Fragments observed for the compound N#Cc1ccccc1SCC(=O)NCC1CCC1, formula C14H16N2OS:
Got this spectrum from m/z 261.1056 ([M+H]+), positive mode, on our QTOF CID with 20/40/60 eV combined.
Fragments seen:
m/z (Th), RelativeIntensity, assignment
69.0700, 8, C5H9+
77.0387, 13, C6H5+
86.0965, 29, C5H12N+
104.0497, 16, C7H6N+
105.0338, 16, 
121.0109, 7, C7H5S+
141.1029, 2, 
148.0222, 100, C8H6NS+
150.0204, 7, 
193.0435, 11, C9H9N2OS+
261.1060, 29, C14H17N2OS+
CCS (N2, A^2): 159.8
